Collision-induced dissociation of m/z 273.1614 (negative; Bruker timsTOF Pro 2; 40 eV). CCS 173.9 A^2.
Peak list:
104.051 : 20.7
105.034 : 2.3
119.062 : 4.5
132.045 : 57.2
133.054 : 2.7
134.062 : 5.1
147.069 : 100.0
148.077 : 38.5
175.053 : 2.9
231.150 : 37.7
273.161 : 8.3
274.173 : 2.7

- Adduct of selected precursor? [M-H]-
- Give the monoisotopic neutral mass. 274.1681
- Give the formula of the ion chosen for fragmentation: C16H21N2O2-
- For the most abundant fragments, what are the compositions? 231.150 C14H19N2O-, 148.077 C9H10NO-, 147.069 C9H9NO-, 132.045 C8H6NO-, 104.051 C7H6N-
- What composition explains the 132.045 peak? C8H6NO-
- Neutral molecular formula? C16H22N2O2
- What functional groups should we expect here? amide; benzene ring
- Tentative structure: CC(=O)Nc1ccc(CC(=O)NC2CCCCC2)cc1
- Name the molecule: N-cyclohexyl-2-(4-acetamidophenyl)acetamide
